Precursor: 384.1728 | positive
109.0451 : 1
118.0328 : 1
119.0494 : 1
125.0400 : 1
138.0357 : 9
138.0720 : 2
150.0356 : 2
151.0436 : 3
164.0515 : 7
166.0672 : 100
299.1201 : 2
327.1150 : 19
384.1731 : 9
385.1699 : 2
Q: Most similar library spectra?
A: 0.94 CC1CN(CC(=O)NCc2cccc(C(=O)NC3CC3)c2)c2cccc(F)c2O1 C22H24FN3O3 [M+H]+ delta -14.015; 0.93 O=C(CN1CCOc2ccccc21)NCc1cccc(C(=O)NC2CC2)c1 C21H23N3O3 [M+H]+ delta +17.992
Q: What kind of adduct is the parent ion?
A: [M+H]+
Q: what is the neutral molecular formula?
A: C21H22FN3O3
Q: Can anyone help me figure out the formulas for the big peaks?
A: 327.1150 C18H16FN2O3+, 166.0672 C9H9FNO+, 138.0357 C7H5FNO+
Q: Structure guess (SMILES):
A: O=C(CN1CCOc2cccc(F)c21)NCc1cccc(C(=O)NC2CC2)c1
Q: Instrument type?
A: Bruker timsTOF Pro 2
Q: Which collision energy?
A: stepped 20/40/60 eV
Q: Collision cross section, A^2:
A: 186.4
